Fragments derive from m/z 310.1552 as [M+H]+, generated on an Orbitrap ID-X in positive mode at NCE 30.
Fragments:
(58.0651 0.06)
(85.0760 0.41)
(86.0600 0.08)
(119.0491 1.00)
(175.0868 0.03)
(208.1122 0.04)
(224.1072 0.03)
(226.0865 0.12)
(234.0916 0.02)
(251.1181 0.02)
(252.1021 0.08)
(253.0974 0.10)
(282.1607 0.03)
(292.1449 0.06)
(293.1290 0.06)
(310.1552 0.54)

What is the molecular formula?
C18H19N3O2
What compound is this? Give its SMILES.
C(#N)c1c(N2CCN(C)CC2)cc(-c2ccc(C)cc2)oc1=O
